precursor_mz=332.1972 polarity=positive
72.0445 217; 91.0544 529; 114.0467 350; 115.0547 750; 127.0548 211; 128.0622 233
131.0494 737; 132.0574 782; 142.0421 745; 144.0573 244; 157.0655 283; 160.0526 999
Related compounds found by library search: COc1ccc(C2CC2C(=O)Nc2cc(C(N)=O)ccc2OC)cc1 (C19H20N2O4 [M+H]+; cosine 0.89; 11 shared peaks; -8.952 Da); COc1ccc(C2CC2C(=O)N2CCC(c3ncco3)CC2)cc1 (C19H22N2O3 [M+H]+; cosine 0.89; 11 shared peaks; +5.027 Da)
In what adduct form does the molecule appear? [M+H]+
Based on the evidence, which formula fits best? C18H25N3O3
State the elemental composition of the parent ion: C18H26N3O3+
Which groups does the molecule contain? amide; methoxy; urea; benzene ring; piperazine
Putative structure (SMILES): COc1ccc(C2CC2C(=O)N2CCN(C(=O)N(C)C)CC2)cc1
Title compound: rac-4-[(1R,2R)-2-(4-methoxyphenyl)cyclopropanecarbonyl]-N,N-dimethylpiperazine-1-carboxamide
MS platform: Bruker timsTOF Pro 2
Energy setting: 60 eV
CCS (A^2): 176.0
